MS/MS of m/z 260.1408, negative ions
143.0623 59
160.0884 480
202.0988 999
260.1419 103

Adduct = [M-H]-
Formula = C14H19N3O2
Fragments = 202.0988 C11H12N3O-; 160.0884 C9H10N3-; 143.0623 C9H7N2-
Smiles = CC(NC(=O)CC(C)(C)O)c1nc2ccccc2[nH]1
Instrument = Bruker timsTOF Pro 2
Collision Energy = 20 eV
Ccs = 163.3
